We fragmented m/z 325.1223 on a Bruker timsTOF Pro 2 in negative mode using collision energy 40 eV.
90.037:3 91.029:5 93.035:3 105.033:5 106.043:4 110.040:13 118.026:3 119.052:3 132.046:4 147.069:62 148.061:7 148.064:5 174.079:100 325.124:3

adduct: [M-H]-
formula: C16H15FN6O
fragments: 148.061 C6H6N5-, 118.026 C5H2N4-, 110.040 C6H5FN-
groups: lactam; benzene ring; pyrazole; pyrimidine; aryl fluoride
name: 1-(2-fluorophenyl)-3-({1-methyl-1H-pyrazolo[3,4-d]pyrimidin-4-yl}amino)pyrrolidin-2-one
smiles: Cn1ncc2c(NC3CCN(c4ccccc4F)C3=O)ncnc21
